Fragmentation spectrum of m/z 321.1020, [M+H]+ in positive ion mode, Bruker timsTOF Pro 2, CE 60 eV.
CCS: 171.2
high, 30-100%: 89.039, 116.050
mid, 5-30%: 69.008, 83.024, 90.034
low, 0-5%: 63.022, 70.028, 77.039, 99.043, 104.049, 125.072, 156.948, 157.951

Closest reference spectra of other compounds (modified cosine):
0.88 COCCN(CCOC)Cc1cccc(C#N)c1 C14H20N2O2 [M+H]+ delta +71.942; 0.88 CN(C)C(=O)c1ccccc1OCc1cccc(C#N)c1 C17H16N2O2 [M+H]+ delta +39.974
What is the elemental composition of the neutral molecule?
C14H16N4O3S
Assign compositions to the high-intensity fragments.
116.050 C8H6N+, 89.039 C7H5+, 83.024 C3H3N2O+, 77.039 C6H5+, 69.008 C2HN2O+
Proposed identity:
2-cyano-3-methyl-N-[5-(2-methylpropyl)-1,3,4-oxadiazol-2-yl]benzene-1-sulfonamide
In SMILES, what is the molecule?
Cc1cccc(S(=O)(=O)Nc2nnc(CC(C)C)o2)c1C#N
